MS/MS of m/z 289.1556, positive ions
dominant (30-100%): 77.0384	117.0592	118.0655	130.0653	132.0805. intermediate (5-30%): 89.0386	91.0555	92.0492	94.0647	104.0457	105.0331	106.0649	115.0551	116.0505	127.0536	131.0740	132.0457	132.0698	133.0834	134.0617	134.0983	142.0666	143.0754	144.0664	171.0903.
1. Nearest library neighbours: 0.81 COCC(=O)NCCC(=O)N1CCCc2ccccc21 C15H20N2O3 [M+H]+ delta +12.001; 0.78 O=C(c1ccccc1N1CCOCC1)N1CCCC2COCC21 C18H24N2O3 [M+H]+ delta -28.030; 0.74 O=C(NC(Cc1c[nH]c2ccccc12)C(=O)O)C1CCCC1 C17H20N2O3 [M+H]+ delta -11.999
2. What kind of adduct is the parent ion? [M+H]+
3. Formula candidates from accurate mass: C11H23F3N2OS (0.0 ppm), C16H20N2O3 (+3.2 ppm), C16H23ClF2 (+9.3 ppm); 21 CHNOPSFCl formulas within 10 ppm
4. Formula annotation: C16H20N2O3
5. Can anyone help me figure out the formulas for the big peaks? 132.0805 C9H10N+; 118.0655 C8H8N+; 117.0592 C8H7N+
6. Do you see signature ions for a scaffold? 105.0331 = benzoyl; 77.0384 = phenyl
7. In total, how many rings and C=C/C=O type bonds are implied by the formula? 8
8. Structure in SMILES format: CC1CN(C(=O)COCC2CC2)c2ccccc2C(=O)N1
9. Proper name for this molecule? 1-[2-(cyclopropylmethoxy)acetyl]-3-methyl-2,3,4,5-tetrahydro-1H-1,4-benzodiazepin-5-one
10. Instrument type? Bruker timsTOF Pro 2
11. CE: 60 eV
12. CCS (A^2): 163.8
